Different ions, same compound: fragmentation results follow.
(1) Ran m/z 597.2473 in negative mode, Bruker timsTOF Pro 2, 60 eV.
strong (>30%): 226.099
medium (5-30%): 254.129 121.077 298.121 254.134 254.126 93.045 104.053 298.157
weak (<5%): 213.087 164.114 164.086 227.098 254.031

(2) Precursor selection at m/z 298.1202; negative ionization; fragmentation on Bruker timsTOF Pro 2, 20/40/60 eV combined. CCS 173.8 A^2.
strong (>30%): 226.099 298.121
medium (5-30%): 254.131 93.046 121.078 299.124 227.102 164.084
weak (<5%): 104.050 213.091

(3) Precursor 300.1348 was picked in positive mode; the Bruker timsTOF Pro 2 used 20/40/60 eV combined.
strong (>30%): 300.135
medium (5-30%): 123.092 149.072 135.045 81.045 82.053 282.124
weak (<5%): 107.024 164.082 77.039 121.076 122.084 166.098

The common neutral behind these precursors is 299.1273 from 597.2473 as [2M-H]-, 299.1275 from 298.1202 as [M-H]-, 299.1275 from 300.1348 as [M+H]+.
1. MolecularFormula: C16H17N3O3
2. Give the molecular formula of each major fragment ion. from the [M-H]- precursor, 254.131 C15H16N3O-, 226.099 C13H12N3O-, 164.084 C8H10N3O-, 121.078 C7H9N2-, 93.046 C5H5N2-
3. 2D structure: O=C(O)c1cccc(CNC(=O)c2cnc3n2CCCC3)c1
